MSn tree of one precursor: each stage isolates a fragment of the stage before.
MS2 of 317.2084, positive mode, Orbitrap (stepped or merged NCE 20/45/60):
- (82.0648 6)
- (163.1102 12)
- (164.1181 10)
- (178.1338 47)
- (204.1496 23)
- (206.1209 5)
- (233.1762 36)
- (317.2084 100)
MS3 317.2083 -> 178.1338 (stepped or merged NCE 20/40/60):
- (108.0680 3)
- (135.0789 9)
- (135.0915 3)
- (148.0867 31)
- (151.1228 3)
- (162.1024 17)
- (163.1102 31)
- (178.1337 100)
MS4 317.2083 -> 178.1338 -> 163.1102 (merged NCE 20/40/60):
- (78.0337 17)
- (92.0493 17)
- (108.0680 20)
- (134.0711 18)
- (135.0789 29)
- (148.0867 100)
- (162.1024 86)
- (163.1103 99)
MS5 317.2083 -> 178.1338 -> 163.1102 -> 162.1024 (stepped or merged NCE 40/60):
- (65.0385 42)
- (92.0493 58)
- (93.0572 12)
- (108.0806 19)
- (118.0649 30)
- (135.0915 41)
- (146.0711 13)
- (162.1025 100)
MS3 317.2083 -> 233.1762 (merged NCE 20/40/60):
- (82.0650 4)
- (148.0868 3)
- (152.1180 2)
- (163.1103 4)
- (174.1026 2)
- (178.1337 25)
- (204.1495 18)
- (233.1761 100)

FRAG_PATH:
C16H25N6O+ -(C6H9N3O)-> C10H16N3+ -(CH3)-> C9H13N3+ -(H)-> C9H12N3+
C16H25N6O+ -(C3H4N2O)-> C13H21N4+
Which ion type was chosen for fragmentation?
[M+H]+
Which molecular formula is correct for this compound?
C16H24N6O
Predicted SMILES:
Cc1noc(CN2CCN(c3cc(C(C)(C)C)ncn3)CC2)n1
